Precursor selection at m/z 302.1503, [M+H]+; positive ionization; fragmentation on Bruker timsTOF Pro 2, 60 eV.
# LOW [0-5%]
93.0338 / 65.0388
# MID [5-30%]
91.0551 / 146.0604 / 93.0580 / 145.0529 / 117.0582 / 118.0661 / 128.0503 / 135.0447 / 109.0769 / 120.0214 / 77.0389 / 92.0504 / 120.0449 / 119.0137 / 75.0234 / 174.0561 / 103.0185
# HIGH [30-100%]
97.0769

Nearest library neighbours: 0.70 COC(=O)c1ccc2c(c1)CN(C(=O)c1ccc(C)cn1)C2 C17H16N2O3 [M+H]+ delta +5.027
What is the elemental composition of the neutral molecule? C16H19N3O3
Identify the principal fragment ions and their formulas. 146.0604 C9H8NO+, 97.0769 C5H9N2+, 91.0551 C7H7+
Diagnostic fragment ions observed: 77.0389 = phenyl
Propose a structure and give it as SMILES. COC(=O)c1cccc(NC(=O)CCn2nc(C)cc2C)c1
